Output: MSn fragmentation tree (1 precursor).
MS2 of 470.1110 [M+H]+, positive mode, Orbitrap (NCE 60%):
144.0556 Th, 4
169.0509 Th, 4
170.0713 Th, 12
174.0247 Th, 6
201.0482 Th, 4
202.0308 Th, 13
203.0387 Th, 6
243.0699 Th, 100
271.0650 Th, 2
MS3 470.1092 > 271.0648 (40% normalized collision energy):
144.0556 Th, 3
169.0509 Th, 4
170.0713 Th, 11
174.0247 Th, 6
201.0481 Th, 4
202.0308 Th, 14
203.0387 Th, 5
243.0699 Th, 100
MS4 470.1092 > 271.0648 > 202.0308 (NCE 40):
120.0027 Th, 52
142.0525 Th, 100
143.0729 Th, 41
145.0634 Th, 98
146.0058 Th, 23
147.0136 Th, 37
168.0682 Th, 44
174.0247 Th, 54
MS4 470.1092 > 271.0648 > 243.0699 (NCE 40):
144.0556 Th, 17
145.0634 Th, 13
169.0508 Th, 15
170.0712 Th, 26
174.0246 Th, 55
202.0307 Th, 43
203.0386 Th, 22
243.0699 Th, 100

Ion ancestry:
C25H20N5OS2+ -(C12H9NS)-> C13H11N4OS+ -(C4H5O)-> C9H6N4S+
C25H20N5OS2+ -(C12H9NS)-> C13H11N4OS+ -(CO)-> C12H11N4S+
Q: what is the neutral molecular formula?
C25H19N5OS2
Resolved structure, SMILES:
CCC(Sc1nnc2c(n1)[nH]c1ccccc12)C(=O)N1c2ccccc2Sc2ccccc21
Compound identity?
inauhzin
